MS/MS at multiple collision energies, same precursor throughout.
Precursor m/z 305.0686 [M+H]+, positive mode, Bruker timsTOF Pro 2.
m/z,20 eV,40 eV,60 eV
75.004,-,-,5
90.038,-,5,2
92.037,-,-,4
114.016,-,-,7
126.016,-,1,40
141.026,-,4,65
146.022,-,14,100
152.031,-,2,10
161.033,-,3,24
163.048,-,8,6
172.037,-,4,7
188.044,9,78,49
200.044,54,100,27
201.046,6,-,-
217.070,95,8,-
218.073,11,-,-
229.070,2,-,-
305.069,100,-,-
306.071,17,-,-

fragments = 217.070 C8H8F3N4+; 200.044 C8H5F3N3+; 188.044 C7H5F3N3+
formula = C11H11F3N4OS
smiles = CSCC(=O)NCc1nnc2ccc(C(F)(F)F)cn12
